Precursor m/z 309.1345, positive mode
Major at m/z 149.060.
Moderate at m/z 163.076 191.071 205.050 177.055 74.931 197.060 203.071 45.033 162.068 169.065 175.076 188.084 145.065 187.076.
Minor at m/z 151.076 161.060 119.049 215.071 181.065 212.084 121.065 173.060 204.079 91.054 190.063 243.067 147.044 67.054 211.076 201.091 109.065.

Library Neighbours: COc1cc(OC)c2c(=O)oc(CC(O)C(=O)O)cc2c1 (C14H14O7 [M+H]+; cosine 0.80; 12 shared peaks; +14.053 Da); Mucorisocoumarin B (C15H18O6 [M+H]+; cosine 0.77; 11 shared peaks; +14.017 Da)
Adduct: [M+H]+
Formula: C16H20O6
Fragments: 205.050 C11H9O4+; 191.071 C11H11O3+; 177.055 C10H9O3+; 163.076 C10H11O2+; 149.060 C9H9O2+
Smiles: COc1cc(OC)c2c(=O)oc(CC(O)CC(C)O)cc2c1
Instrument: Orbitrap ID-X
Collision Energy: NCE 60%
